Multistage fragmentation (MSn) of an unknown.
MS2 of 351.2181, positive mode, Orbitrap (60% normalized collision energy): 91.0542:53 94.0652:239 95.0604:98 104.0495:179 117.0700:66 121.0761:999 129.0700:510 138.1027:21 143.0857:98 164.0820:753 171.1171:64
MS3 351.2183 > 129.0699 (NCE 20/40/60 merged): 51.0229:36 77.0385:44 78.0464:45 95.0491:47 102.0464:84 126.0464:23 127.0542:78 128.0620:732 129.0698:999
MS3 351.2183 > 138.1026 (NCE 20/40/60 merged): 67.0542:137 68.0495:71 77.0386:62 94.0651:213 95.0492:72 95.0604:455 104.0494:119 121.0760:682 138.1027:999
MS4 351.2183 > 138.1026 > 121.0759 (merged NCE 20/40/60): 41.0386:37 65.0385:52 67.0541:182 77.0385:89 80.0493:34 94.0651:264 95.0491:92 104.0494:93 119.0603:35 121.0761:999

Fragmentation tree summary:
C21H27N4O+ -(C11H18N4O)-> C10H9+
C21H27N4O+ -(C14H15NO)-> C7H12N3+ -(H3N)-> C7H9N2+
Precursor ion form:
[M+H]+
Chemical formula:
C21H26N4O
Which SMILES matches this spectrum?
O=C(NC1CCc2nc[nH]c2C1)NC1C2CCC1Cc1ccccc1C2
Proper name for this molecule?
1-(4,5,6,7-tetrahydro-1H-1,3-benzodiazol-5-yl)-3-{tricyclo[8.2.1.0,3,8]trideca-3,5,7-trien-13-yl}urea
